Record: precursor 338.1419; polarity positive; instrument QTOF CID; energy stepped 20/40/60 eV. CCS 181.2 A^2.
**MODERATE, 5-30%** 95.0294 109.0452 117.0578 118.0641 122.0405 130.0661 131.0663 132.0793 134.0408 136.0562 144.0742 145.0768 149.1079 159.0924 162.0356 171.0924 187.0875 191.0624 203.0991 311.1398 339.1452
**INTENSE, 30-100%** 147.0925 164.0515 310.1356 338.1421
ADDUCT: [M+H]+
FORMULA: C18H16FN5O
SMILES: c1(C2CCCN2C(=O)c2cn(-c3ccc(F)cc3)nn2)ccccn1
